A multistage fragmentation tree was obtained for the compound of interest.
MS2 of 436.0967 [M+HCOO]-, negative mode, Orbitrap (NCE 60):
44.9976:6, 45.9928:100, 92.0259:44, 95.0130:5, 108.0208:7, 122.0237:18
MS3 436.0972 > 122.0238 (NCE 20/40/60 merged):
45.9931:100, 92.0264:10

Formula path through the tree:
C22H18N3O5S- -(C16H14N2O3S)-> C6H4NO2-
{"formula": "C21H17N3O3S", "smiles": "CN(C(=O)c1ccccc1[N+](=O)[O-])C(c1cccs1)c1c[nH]c2ccccc12"}
